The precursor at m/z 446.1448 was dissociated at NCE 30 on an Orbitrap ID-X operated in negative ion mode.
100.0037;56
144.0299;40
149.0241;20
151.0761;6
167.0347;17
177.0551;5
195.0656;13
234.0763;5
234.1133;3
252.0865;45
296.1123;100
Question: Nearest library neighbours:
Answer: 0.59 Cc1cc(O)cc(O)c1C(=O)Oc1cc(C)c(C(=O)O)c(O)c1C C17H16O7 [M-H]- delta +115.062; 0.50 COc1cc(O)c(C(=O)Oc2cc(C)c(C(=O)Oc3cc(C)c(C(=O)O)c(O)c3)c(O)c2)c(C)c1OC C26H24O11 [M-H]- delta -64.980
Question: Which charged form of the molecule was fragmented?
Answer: [M-H]-
Question: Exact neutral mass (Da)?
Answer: 447.1529
Question: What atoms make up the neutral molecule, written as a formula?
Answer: C22H25NO9
Question: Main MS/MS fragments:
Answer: 252.0865 C12H14NO5-, 144.0299 C5H6NO4-, 100.0037 C3H2NO3-
Question: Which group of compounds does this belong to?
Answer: Phenylpropanoids and polyketides > Depsides and depsidones
Question: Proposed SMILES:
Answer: Cc1c(O)c(C)c(C)c(C(=O)Oc2cc(C)c(C(=O)NC(C(=O)O)C(C)O)c(O)c2)c1O
